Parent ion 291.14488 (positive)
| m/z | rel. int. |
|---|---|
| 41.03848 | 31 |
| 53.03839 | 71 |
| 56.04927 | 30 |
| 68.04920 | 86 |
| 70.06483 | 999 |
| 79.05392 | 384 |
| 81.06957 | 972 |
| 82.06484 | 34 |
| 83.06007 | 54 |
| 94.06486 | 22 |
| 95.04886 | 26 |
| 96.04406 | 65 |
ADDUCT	[M+H]+
FORMULA	C14H18N4O3
DIAGNOSTIC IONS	70.06483 = pyrrolinium (proline/pyrrolidine immonium)
GROUPS	carboxylic acid; amide; pyrrolidine
SMILES	O=C(O)c1cn(C2CCN(C(=O)C3CC=CCC3)C2)nn1
INSTRUMENT	Orbitrap ID-X
COLLISION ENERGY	NCE 60
